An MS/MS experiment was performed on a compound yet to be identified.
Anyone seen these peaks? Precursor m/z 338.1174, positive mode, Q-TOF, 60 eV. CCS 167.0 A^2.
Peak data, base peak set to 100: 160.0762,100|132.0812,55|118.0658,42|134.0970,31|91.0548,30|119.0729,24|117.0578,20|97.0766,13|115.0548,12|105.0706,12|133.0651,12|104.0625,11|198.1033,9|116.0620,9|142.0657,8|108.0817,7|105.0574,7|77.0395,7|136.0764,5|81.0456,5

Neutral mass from [M+H]+: 338.1174 - 1.0073 = 337.1101 Da.
Of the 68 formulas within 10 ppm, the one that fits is C15H19N3O4S (+1.5 ppm, RDBE 8).
Identify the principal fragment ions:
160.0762 C10H10NO+, loss of C5H10N2O3S
134.0970 C9H12N+, loss of C6H8N2O4S
132.0812 C9H10N+, loss of C6H10N2O4S
119.0729 C8H9N+, loss of C7H11N2O4S
118.0658 C8H8N+, loss of C7H12N2O4S
117.0578 C8H7N+, loss of C7H13N2O4S
91.0548 C7H7+, loss of C8H13N3O4S; benzyl/tropylium
Substructure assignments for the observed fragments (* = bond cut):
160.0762 *C(=O)CCc1cccc(N(*)C)c1
134.0970 *CCc1cccc(N(*)C)c1
132.0812 *CCc1cccc(N(*)C)c1
119.0729 *Cc1cccc(N(*)C)c1
Output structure Cc1cnn(C)c1S(=O)(=O)N(C)c1cccc(CCC(=O)O)c1, formula C15H19N3O4S.
